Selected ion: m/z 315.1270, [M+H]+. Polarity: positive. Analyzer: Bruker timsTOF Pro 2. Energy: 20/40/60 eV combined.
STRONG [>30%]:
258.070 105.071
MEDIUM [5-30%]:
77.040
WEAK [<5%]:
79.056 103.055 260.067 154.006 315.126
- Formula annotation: C18H19ClN2O
- Give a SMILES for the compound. Cc1ccccc1CNc1ccc(C(=O)NC2CC2)c(Cl)c1
